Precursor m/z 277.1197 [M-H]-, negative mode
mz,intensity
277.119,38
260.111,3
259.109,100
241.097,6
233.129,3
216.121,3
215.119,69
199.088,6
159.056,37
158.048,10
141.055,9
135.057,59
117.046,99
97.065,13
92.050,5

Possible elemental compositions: C14H18N2O4 (+1.1 ppm), C17H17F3 (-4.5 ppm), C12H17F3N2O2 (+9.9 ppm); 19 CHNOPSFCl formulas within 10 ppm. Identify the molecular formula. C14H18N2O4. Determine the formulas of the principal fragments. 259.109 C14H15N2O3-, 215.119 C13H15N2O-, 159.056 C9H7N2O-, 135.057 C7H7N2O-, 117.046 C7H5N2-. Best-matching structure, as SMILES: CC(C)(CC(=O)O)CC(=O)Nc1ccccc1C(N)=O. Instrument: Bruker timsTOF Pro 2. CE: 20/40/60 eV combined. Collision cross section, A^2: 163.5.
